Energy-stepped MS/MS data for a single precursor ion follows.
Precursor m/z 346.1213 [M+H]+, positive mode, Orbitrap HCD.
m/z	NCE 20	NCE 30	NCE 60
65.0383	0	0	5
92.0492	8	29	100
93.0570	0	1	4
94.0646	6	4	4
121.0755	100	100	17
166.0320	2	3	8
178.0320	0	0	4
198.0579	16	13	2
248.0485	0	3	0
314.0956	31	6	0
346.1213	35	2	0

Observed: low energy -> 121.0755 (C7H9N2+) base peak; high energy -> 92.0492 (C6H6N+) base peak.
1. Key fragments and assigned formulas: 314.0956 C16H16N3O2S+; 198.0579 C9H12NO2S+; 121.0755 C7H9N2+; 92.0492 C6H6N+
2. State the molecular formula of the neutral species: C17H19N3O3S
3. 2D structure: c1ccncc1CNCC(=O)Nc1sc2c(c1C(=O)OC)CCC2
